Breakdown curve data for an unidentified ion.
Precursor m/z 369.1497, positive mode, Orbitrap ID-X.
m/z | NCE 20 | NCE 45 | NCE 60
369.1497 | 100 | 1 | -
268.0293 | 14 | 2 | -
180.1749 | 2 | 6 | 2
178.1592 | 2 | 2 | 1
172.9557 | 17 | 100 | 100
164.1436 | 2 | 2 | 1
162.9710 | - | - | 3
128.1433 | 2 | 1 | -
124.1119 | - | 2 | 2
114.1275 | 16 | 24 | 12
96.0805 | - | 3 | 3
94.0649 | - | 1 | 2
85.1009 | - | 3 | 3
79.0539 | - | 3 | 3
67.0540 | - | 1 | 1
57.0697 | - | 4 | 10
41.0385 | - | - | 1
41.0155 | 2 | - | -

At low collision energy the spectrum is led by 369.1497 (C19H27Cl2N2O+); at high energy, 172.9557 (C7H3Cl2O+) takes over.
ADDUCT	[M+H]+
FRAGMENTS	268.0293 C13H12Cl2NO+; 172.9557 C7H3Cl2O+; 114.1275 C7H16N+; 57.0697 C4H9+
FORMULA	C19H26Cl2N2O
CLASS	Benzoic acids and derivatives
SMILES	CC(C)(C)CCN1CC2C(CNC(=O)c3cc(Cl)cc(Cl)c3)C2C1
